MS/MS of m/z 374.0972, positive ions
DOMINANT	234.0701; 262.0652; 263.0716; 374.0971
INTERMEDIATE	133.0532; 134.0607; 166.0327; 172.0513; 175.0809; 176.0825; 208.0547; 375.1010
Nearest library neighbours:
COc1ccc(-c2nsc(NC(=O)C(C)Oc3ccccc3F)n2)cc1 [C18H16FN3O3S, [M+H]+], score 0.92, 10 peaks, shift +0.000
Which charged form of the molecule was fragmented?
[M+H]+
Which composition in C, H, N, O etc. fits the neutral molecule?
C18H16FN3O3S
Which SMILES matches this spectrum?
COc1ccc(-c2nsc(NC(=O)C(C)Oc3ccc(F)cc3)n2)cc1
Instrument:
Bruker timsTOF Pro 2
Energy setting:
20/40/60 eV combined
CCS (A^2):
192.0
